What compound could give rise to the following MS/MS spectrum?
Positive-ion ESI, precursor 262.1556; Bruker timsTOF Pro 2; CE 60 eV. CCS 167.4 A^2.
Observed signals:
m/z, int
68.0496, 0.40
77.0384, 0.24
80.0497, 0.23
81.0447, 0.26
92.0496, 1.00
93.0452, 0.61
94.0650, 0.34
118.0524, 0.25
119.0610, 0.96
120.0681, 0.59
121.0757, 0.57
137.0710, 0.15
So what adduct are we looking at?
[M+H]+
What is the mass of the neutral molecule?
261.1477
Assign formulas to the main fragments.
121.0757 C7H9N2+; 120.0681 C7H8N2+; 119.0610 C7H7N2+; 93.0452 C5H5N2+; 92.0496 C6H6N+
Composition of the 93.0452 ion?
C5H5N2+
MolecularFormula:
C14H19N3O2
Unsaturation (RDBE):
7
Suggested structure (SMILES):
O=C(NCC1CCCOC1)c1cnc(C2CC2)nc1
